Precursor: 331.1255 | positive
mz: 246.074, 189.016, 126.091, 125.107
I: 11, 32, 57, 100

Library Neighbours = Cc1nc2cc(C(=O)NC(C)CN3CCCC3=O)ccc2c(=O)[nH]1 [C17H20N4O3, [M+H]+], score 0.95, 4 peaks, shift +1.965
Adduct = [M+H]+
Candidate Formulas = C14H28Cl2O2S (-1.5 ppm), C12H22Cl2F2N4 (-2.2 ppm), C15H17F3N2O3 (-2.7 ppm), C11H23ClN2O7 (-3.5 ppm), C21H15FN2O (+4.2 ppm); 35 CHNOPSFCl formulas within 5 ppm
Formula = C15H17F3N2O3
Smiles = C1CCC(=O)N1CC(C)NC(=O)c1ccc(OC(F)(F)F)cc1
Instrument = Orbitrap ID-X
Collision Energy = 30% (normalized)
